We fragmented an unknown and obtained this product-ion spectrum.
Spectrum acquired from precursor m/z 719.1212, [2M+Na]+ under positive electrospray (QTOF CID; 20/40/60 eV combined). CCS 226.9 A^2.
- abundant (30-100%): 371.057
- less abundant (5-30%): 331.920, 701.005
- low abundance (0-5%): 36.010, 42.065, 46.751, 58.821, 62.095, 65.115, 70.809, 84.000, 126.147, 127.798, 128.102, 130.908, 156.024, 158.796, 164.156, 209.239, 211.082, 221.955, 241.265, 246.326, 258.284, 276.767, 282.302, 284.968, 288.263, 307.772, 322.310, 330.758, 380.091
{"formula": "C13H12F4N4OS", "smiles": "O=C(CCSc1nncn1CC(F)(F)F)Nc1cccc(F)c1"}
